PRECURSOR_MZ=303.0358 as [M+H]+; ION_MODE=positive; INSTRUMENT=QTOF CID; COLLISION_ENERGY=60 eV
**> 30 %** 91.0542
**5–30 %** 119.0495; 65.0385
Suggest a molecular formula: C15H11ClN2OS. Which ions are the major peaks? 119.0495 C8H7O+, 91.0542 C7H7+. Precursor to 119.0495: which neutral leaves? C7H5ClN2S. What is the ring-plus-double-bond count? 11. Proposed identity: N-(6-chloro-1,3-benzothiazol-2-yl)-2-methylbenzamide. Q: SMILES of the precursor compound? Cc1ccccc1C(=O)Nc1nc2ccc(Cl)cc2s1.
